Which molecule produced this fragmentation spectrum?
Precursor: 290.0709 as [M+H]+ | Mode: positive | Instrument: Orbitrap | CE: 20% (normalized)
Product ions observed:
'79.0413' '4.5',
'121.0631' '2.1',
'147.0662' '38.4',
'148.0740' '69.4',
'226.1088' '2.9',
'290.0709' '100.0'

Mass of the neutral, [M+H]+ basis: 290.0709 - 1.0073 = 289.0636 Da
Neutral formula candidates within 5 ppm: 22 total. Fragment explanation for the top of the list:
C12H11N5O2S +1.0 ppm, 100%
C9H12FN5O3S -3.0 ppm, 100%
C7H6F3N9O -3.9 ppm, 98%
C7H12ClN9S +3.9 ppm, 98%
Candidate C12H11N5O2S preferred (+1.0 ppm, RDBE 10); candidates such as C9H12FN5O3S achieve the same coverage only with more heteroatom kinds.
Product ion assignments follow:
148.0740 C7H8N4+, loss of C5H4NO2S
147.0662 C7H7N4+, loss of C5H5NO2S
79.0413 C5H5N+, loss of C7H7N4O2S
Fragment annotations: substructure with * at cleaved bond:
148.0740 *Nc1cnc2c(C)cnn2c1
147.0662 *Nc1cnc2c(C)cnn2c1
79.0413 *c1cccnc1
Structure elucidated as n1cccc(S(=O)(=O)Nc2cnc3c(C)cnn3c2)c1; its formula is C12H11N5O2S.
